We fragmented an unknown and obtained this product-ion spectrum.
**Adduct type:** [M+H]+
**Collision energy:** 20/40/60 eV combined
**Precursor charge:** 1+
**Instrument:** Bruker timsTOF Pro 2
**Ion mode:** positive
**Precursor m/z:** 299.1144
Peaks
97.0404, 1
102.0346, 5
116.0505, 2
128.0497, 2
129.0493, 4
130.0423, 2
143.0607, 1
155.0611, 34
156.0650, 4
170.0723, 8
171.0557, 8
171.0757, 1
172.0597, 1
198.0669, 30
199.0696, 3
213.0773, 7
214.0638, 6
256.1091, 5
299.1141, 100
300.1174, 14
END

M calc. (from [M+H]+): 299.1144 - 1.0073 = 298.1071 Da
Candidate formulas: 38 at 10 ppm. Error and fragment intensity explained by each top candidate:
C15H14N4O3 +1.8 ppm, 85%
C9H15N8O2P +5.3 ppm, 87%
C13H11FN8 -6.5 ppm, 76%
Parsimony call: C15H14N4O3 (+1.8 ppm, RDBE 11) beats C9H15N8O2P, which covers the fragments equally but needs more heteroatom kinds.
Fragment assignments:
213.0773 C11H9N4O+, loss of C4H6O2
171.0557 C10H7N2O+, loss of C5H8N2O2
155.0611 C10H7N2+, loss of C5H8N2O3
Identity: 2-{4-[5-(ethoxymethyl)-1,2,4-oxadiazol-3-yl]phenoxy}pyrimidine, C15H14N4O3, structure CCOCc1nc(-c2ccc(Oc3ncccn3)cc2)no1.
